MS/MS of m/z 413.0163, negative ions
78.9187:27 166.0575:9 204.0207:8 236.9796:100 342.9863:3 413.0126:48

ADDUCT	[M-H]-
FORMULA	C17H12BrFN6O
FRAGMENTS	78.9187 Br-
DIAGNOSTIC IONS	78.9187 = bromide
SMILES	Fc1ccccc1-c1noc(Cn2nnnc2Cc2ccc(Br)cc2)n1
NAME	5-[(4-bromophenyl)methyl]-1-{[3-(2-fluorophenyl)-1,2,4-oxadiazol-5-yl]methyl}-1H-1,2,3,4-tetrazole
INSTRUMENT	Bruker timsTOF Pro 2
COLLISION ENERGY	stepped 20/40/60 eV
CCS	196.6
